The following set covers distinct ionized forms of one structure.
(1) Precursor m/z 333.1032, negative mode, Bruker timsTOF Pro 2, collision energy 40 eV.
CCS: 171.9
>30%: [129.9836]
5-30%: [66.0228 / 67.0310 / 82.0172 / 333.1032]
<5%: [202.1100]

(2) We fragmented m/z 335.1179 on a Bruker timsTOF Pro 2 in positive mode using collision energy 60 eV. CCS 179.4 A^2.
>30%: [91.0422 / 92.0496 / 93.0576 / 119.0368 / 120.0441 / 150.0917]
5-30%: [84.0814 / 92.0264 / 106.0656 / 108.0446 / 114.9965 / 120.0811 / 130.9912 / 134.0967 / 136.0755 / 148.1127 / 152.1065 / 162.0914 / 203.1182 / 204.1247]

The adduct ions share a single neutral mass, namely 334.1105 from 333.1032 as [M-H]-, 334.1106 from 335.1179 as [M+H]+.
{"formula": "C15H18N4O3S", "fragments": "from the [M-H]- precursor, 129.9836 C3H2N2O2S-; 67.0310 C3H3N2-; 66.0228 C3H2N2-", "smiles": "O=C(c1cccc(NS(=O)(=O)c2cn[nH]c2)c1)N1CCCCC1"}
